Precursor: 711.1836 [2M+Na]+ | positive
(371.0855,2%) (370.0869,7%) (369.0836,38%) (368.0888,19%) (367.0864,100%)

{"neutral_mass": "344.0961", "formula": "C15H21ClN2O3S", "instrument": "Bruker timsTOF Pro 2", "collision_energy": "40 eV", "ccs": "253.3"}
